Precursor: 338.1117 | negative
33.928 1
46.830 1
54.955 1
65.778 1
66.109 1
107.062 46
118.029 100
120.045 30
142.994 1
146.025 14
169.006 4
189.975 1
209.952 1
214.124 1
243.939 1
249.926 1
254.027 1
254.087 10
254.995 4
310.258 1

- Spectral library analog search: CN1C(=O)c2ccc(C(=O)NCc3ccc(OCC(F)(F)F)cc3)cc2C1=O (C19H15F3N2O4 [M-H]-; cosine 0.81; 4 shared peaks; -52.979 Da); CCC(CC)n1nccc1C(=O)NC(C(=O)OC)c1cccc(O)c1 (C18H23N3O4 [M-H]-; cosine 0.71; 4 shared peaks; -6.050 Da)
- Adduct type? [M-H]-
- Formulas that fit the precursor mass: C10H18FN5O7 (-0.1 ppm), C16H16F3N3O2 (-1.4 ppm), C17H20F2NO2P (-2.9 ppm), C15H21ClF3NO2 (-6.8 ppm); 62 CHNOPSFCl formulas within 10 ppm
- Formula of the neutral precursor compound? C16H16F3N3O2
- What's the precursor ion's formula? C16H15F3N3O2-
- Library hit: 2,4-dimethyl-N-{[4-(2,2,2-trifluoroethoxy)phenyl]methyl}pyrimidine-5-carboxamide
- What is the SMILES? FC(F)(F)COc1ccc(CNC(=O)c2cnc(C)nc2C)cc1
- Instrument: Bruker timsTOF Pro 2
- Collision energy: 40 eV
- CCS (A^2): 204.8
